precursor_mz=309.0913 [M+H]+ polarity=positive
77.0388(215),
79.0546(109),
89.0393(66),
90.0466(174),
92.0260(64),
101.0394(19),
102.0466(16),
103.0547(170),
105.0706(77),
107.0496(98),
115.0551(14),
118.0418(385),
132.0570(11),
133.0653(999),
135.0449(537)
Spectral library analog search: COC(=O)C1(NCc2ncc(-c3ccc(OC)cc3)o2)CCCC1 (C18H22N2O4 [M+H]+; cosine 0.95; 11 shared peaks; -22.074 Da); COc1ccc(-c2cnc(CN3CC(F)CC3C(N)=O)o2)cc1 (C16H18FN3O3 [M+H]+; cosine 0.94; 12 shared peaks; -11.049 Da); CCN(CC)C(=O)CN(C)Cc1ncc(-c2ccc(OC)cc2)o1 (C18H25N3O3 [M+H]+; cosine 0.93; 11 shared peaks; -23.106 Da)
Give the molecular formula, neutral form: C14H16N2O4S
Annotate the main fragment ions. 107.0496 C7H7O+; 92.0260 C6H4O+; 90.0466 C7H6+; 89.0393 C7H5+; 79.0546 C6H7+; 77.0388 C6H5+
How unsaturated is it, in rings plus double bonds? 8
functional_groups: methoxy, sulfonamide, benzene ring
SMILES: COc1ccc(-c2cnc(CN3CCCS3(=O)=O)o2)cc1
Identify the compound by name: 2-{[5-(4-methoxyphenyl)-1,3-oxazol-2-yl]methyl}-1lambda6,2-thiazolidine-1,1-dione
Which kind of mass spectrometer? Bruker timsTOF Pro 2
Energy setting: 60 eV
CCS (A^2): 171.6
